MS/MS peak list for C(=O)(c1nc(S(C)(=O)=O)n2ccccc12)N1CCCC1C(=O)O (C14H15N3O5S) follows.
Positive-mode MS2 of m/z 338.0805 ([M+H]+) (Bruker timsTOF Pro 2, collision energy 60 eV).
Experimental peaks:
**30-100%** 90.0349 104.0377 116.0377 [C7H4N2+] 117.0453 [C7H5N2+] 144.0326 145.0402 [C8H5N2O+] 223.0178 [C9H7N2O3S+]
**5-30%** 78.0349 [C5H4N+] 78.9860 [CH3O2S+] 89.0269 104.0503 105.0456
